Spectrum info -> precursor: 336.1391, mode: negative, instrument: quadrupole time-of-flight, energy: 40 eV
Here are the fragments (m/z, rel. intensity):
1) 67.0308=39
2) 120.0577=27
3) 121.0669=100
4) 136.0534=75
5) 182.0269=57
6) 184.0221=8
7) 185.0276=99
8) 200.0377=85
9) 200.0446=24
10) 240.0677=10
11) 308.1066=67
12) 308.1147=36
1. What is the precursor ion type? [M-H]-
2. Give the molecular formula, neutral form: C16H23N3O3S
3. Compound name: 2-ethoxy-N-[3-(1H-imidazol-1-yl)propyl]-4,5-dimethylbenzene-1-sulfonamide
4. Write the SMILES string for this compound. CCOc1cc(C)c(C)cc1S(=O)(=O)NCCCn1ccnc1
